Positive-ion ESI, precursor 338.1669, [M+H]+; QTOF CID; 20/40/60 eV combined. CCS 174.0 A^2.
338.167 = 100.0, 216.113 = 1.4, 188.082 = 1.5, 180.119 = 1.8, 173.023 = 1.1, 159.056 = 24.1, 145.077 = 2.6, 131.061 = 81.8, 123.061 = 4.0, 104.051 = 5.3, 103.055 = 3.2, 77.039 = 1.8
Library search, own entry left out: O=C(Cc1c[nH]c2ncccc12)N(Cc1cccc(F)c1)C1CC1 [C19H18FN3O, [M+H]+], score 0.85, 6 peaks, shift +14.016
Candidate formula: C20H20FN3O
Going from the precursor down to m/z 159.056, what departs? C11H14FN
How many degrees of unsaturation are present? 12
Best-matching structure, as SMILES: O=C(Cc1c[nH]c2ncccc12)N(CCc1cccc(F)c1)C1CC1
